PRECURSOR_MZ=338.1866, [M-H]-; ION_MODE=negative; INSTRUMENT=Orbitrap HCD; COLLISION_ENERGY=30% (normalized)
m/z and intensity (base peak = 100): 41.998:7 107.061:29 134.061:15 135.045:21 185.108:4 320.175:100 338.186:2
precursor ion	C20H24N3O2-
fragments	320.175 C20H22N3O-; 134.061 C8H8NO-; 107.061 C6H7N2-
neutral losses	H2O (water) to 320.175
formula	C20H25N3O2
class	Benzene and substituted derivatives / Anilides
groups	amide; aniline nitrogen; benzene ring
smiles	Cc1ccc(C(=O)NCCCCCC(=O)Nc2ccccc2N)cc1
